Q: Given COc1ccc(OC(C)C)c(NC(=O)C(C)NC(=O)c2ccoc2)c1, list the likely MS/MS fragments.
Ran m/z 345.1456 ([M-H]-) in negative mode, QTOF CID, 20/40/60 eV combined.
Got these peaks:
345.1456	100	C18H21N2O5-
164.0360	95	C8H6NO3-
128.0720	75
123.0332	47	C6H5NO2-
300.1270	44	C17H18NO4-
256.1362	20
302.0877	18
148.0763	16	C9H10NO-
136.0408	15	C7H6NO2-
137.0485	14	C7H7NO2-
207.0781	14	C10H11N2O3-
CCS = 192.0
